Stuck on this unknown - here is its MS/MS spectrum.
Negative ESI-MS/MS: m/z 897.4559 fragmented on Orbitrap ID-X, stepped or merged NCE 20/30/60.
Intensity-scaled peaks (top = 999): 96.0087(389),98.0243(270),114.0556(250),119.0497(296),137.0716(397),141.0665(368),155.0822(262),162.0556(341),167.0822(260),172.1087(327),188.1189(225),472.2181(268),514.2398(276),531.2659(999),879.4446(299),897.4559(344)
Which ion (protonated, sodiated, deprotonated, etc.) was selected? [M-H]-
MolecularFormula: C41H62N12O11
Groups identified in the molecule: carboxylic acid, amide, phenol, primary amine, guanidine, benzene ring, pyrrolidine
What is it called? Angiotensin (1-7)
Structure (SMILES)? CCC(C)C(NC(=O)C(Cc1ccc(O)cc1)NC(=O)C(NC(=O)C(CCCN=C(N)N)NC(=O)C(N)CC(=O)O)C(C)C)C(=O)NC(Cc1cnc[nH]1)C(=O)N1CCCC1C(=O)O
